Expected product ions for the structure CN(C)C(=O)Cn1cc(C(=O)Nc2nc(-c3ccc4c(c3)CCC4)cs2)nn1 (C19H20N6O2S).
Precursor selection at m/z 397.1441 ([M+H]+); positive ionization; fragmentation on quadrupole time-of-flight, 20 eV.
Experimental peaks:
(324.081,100); (217.080,97); (369.138,68); (397.145,66); (115.087,65); (153.067,65); (296.086,49); (243.060,28)
Ion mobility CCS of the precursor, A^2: 206.4
